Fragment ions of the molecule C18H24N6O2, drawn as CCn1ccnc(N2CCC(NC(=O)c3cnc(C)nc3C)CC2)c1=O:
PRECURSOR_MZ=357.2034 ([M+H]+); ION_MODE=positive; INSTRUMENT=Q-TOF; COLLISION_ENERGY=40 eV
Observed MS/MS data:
LARGE [>30%] | 135.056 [C7H7N2O+] / 152.082 [C7H10N3O+] / 178.098 [C9H12N3O+] / 206.129 [C11H16N3O+]
MEDIUM [5-30%] | 107.061 [C6H7N2+] / 124.051 [C5H6N3O+] / 150.067 [C7H8N3O+] / 204.113 [C11H14N3O+]
SMALL [<5%] | 80.049 [C5H6N+] / 94.029 [C5H4NO+] / 97.040 [C4H5N2O+] / 125.071 [C6H9N2O+] / 139.074 / 140.082 [C6H10N3O+] / 161.072 [C9H9N2O+] / 166.098 [C8H12N3O+] / 177.101 [C10H13N2O+] / 189.103 [C11H13N2O+] / 218.128 [C12H16N3O+]
Ion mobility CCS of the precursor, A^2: 190.2
